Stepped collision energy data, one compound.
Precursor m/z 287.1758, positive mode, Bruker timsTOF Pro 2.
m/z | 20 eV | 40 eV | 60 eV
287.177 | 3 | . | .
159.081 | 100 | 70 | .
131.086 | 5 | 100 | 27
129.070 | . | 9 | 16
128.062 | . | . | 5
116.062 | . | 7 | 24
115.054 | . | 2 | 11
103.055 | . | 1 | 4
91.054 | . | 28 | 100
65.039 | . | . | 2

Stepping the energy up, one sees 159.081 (C11H11O+) lose its lead to 91.054 (C7H7+).
{"adduct": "[M+H]+", "formula": "C17H22N2O2", "smiles": "CC1(CNC(=O)c2cccc3c2CCCC3)CCC(=O)N1", "name": "N-[(2-methyl-5-oxopyrrolidin-2-yl)methyl]-5,6,7,8-tetrahydronaphthalene-1-carboxamide"}
